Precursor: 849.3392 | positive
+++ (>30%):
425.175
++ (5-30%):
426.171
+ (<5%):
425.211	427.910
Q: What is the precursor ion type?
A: [2M+H]+
Q: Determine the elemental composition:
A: C23H25ClN4O2
Q: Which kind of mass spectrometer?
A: Bruker timsTOF Pro 2
Q: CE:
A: 20 eV
Q: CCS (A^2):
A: 283.9
